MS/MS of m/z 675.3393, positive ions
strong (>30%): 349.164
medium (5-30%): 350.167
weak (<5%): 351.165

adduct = [2M+Na]+
neutral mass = 326.1743
formula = C18H22N4O2
fragments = 349.164 C18H22N4NaO2+
rdbe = 10
instrument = Bruker timsTOF Pro 2
collision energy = 40 eV
ccs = 263.7
